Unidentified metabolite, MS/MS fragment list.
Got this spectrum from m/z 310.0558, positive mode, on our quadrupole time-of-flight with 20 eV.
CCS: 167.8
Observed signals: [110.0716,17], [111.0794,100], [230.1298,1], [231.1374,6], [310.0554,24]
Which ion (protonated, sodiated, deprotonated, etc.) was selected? [M+H]+. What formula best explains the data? C13H16BrN3O. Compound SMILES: Cc1cc(OCc2nnc(C)n2C)c(C)cc1Br.
